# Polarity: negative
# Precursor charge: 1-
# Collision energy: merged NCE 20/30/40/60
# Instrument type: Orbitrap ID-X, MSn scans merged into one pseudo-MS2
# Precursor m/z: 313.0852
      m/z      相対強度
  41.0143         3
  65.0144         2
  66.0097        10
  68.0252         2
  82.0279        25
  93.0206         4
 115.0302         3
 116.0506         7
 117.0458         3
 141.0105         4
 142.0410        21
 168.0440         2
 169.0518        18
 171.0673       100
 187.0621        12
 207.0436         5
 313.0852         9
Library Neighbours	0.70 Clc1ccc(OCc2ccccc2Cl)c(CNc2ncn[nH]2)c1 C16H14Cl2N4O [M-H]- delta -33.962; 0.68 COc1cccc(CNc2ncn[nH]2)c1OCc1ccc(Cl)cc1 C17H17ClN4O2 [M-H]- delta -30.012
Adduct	[M-H]-
Formula	C16H15ClN4O
Groups	benzene ring, aryl chloride
Name	N-{2-[(3-chlorobenzyl)oxy]benzyl}-1H-1,2,4-triazol-3-amine
Smiles	Clc1cccc(COc2ccccc2CNc2ncn[nH]2)c1
